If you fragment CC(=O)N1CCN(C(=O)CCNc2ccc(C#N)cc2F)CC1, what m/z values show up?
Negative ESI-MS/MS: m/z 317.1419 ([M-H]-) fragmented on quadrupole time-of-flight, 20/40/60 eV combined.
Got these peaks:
# > 30 %
127.088 169.098
# 5–30 %
135.037 317.143
CCS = 174.8
